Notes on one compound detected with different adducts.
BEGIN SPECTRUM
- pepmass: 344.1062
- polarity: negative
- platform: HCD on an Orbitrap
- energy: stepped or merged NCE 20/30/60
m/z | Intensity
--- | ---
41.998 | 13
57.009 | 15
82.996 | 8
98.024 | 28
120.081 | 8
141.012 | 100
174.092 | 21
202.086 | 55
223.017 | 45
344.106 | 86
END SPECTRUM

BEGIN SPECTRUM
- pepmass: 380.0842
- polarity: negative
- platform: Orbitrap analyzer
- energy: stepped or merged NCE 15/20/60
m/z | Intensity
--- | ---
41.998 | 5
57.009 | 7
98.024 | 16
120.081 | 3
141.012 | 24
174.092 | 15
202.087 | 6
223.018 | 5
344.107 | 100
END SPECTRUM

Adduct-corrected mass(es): 345.1135 from 344.1062 as [M-H]-, 345.1148 from 380.0842 as [M+Cl]-.
{"formula": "C17H19N3O3S", "fragments": "from the [M-H]- precursor, 223.017 C9H7N2O3S-; 202.086 C12H12NO2-; 174.092 C11H12NO-; 141.012 C5H5N2OS-; 98.024 C4H4NO2-", "smiles": "Cc1ccc(NC(=O)CCC(=O)NNC(=O)c2cccs2)cc1C", "name": "N-(3,4-dimethylphenyl)-4-oxo-4-[2-(thien-2-ylcarbonyl)hydrazino]butanamide"}
